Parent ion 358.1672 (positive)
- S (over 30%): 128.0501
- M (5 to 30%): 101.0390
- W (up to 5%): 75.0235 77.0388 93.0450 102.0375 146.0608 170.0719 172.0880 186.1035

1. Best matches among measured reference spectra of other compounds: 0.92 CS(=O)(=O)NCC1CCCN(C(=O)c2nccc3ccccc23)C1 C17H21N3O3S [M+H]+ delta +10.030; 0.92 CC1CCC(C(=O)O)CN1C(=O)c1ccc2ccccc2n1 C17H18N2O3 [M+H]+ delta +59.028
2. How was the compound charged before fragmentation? [M+H]+
3. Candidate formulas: C19H24N3O2P (-1.9 ppm), C21H19N5O (+2.7 ppm), C13H23F4N5S (-3.1 ppm), C12H25ClFN5O4 (+5.6 ppm), C13H26ClF2N5S (+9.4 ppm); 49 CHNOPSFCl formulas within 10 ppm
4. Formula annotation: C21H19N5O
5. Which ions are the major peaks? 186.1035 C11H12N3+; 128.0501 C9H6N+
6. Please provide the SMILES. O=C(c1ccc2ccccc2n1)N1CCCC(c2nnc3ccccn23)C1
7. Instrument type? Bruker timsTOF Pro 2
8. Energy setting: 60 eV
9. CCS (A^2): 182.0
